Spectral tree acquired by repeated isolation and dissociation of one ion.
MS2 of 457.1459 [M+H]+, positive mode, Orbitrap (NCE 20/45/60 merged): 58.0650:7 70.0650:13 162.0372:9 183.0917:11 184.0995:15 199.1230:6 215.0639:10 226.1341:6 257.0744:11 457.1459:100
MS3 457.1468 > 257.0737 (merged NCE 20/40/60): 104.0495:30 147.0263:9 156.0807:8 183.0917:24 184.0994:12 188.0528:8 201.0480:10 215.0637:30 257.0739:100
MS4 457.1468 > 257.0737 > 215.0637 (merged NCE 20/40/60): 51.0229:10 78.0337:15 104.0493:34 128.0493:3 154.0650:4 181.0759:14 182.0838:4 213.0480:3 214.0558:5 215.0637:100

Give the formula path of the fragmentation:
C23H26ClN4O2S+ -(C9H13ClN2O)-> C14H13N2OS+ -(C2H2O)-> C12H11N2S+
1. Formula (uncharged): C23H25ClN4O2S
2. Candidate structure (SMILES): COc1ccc(NC(=O)CSC2=NC3(CCN(C)CC3)N=C2c2ccccc2)cc1Cl
